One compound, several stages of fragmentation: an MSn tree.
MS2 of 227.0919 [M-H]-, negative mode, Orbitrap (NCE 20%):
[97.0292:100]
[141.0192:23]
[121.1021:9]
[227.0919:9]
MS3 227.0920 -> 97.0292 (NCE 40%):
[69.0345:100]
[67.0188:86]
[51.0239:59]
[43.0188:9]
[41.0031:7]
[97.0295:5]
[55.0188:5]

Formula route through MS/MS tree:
C11H15O5- -(C6H10O3)-> C5H5O2-
- Which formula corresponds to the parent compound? C11H16O5
- Candidate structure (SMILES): C(CCC)C(O)C1OC(=O)C(C)=C1C(=O)O
- Compound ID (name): Aspertamarinoic acid
